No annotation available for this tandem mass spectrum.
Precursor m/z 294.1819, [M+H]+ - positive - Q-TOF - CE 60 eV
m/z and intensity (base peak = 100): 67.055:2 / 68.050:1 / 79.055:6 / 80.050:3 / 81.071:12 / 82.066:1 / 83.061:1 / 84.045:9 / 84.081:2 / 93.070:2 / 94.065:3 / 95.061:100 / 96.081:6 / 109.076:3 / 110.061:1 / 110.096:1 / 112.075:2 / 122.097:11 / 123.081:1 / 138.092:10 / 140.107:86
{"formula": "C15H23N3O3", "smiles": "Cn1cc(CCC(=O)N2CCCCC2CCC(=O)O)cn1"}
